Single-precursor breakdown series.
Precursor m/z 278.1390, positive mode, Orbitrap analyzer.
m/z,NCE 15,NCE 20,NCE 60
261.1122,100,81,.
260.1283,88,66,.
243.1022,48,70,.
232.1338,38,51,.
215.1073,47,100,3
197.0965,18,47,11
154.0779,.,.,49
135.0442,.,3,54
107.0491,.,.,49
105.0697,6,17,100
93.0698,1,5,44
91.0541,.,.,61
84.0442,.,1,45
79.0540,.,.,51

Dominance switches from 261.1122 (C15H17O4+) to 105.0697 (C8H9+) across the collision energy range.
1. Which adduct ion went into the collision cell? [M+H]+
2. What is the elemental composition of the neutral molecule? C15H19NO4
3. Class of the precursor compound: Prenol lipids / Terpene lactones
4. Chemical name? Pinthunamide
5. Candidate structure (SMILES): CC(=CC(=O)CC12C(=O)OC3(C)CCC1CC32)C(N)=O
